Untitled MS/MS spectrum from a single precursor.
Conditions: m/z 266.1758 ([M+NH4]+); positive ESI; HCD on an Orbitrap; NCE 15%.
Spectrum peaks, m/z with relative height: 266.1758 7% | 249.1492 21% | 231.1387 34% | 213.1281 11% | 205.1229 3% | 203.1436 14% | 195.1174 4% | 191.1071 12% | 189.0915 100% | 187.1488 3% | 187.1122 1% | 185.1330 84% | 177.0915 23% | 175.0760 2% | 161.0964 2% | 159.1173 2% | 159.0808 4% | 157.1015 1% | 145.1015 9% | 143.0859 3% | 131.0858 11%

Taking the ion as [M+NH4]+, the neutral mass is 266.1758 - 18.0338 = 248.1420 Da.
5 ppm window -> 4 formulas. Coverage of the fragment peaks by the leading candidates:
C8H20N6OS +0.2 ppm, 10%
C15H20O3 +2.9 ppm, 29%
C13H22F2S +3.8 ppm, 6%
No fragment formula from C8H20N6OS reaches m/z 203.1436, yet C15H20O3 explains it as C14H19O+.
C15H20O3 is favoured by the fragmentation data (+2.9 ppm; RDBE 6).
How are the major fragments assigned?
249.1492 C15H21O3+, loss of ammonia from the adduct (H3N)
231.1387 C15H19O2+, loss of H5NO
203.1436 C14H19O+, loss of CH5NO2
191.1071 C12H15O2+, loss of C3H9NO
189.0915 C12H13O2+, loss of C3H11NO
185.1330 C14H17+, loss of CH7NO3
177.0915 C11H13O2+, loss of C4H11NO
Annotated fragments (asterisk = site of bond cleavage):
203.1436 *C(=C)C1CCC(C)C2CCC3(C)OC3C12*
191.1071 *CCC1C(C)CCC2C(=C)C(=O)OC21*
189.0915 *CCC1C(C)CCC2C(=C)C(=O)OC21*
177.0915 *CC1C(C)CCC2C(=C)C(=O)OC21*
Name: Arteannuin B; Formula: C15H20O3; SMILES: C1CC(C)C2CCC3(C)OC3C23OC(=O)C(=C)C13
Which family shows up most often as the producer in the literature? Asteraceae
